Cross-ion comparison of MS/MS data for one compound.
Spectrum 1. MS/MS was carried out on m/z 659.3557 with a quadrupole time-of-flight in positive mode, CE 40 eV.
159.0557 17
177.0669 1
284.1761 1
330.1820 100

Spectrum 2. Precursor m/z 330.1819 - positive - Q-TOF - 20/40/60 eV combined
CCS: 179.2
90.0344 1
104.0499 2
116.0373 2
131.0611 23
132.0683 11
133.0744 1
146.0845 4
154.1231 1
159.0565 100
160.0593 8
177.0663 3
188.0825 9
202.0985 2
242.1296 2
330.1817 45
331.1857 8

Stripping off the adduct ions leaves 329.1742 from 659.3557 as [2M+H]+; 329.1746 from 330.1819 as [M+H]+.
Q: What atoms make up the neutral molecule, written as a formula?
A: C18H23N3O3
Q: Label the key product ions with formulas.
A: from the [M+H]+ precursor, 188.0825 C10H10N3O+, 159.0565 C9H7N2O+, 131.0611 C8H7N2+
Q: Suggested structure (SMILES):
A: Cn1cnc2cc(C(=O)N3CCCC(C(C)(C)C(=O)O)C3)ccc21
